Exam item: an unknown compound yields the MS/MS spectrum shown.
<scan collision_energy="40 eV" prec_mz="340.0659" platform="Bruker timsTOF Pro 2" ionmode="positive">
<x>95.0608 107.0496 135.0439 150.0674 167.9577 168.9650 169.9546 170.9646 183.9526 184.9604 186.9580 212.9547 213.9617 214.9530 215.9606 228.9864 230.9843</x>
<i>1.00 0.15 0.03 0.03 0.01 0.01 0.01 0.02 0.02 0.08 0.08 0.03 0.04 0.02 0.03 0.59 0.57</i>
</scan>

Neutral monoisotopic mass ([M+H]+): 340.0659 - 1.0073 = 339.0586 Da
Elemental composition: C14H18BrN3O2, +1.1 ppm, RDBE 7.
The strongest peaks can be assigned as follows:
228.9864 C9H10BrO2+, loss of C5H9N3
184.9604 C7H6BrO+, loss of C7H13N3O
135.0439 C8H7O2+, loss of C6H12BrN3
107.0496 C7H7O+, loss of C7H12BrN3O; hydroxybenzyl
95.0608 C5H7N2+, loss of C9H12BrNO2
The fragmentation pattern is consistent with COc1cc(Br)c(CNCc2cnn(C)c2)cc1OC, formula C14H18BrN3O2.
Other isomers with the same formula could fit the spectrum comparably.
